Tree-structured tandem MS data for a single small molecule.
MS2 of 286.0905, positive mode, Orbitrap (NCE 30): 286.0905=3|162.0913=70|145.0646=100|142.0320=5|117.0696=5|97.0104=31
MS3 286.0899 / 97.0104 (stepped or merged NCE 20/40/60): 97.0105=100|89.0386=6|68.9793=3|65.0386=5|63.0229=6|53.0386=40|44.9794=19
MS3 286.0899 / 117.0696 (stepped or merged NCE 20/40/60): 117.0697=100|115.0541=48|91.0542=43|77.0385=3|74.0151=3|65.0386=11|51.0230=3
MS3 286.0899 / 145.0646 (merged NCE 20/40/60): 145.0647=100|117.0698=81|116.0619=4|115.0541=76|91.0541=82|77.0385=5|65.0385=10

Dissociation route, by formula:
C16H16NO2S+, minus C11H11NO2 gives C5H5S+
C16H16NO2S+, minus C7H7NO2S gives C9H9+
C16H16NO2S+, minus C6H7NOS gives C10H9O+
What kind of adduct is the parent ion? [M+H-H2O]+. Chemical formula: C16H17NO3S. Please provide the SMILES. C1COc2ccccc2C1(O)CNC(=O)Cc1cccs1.
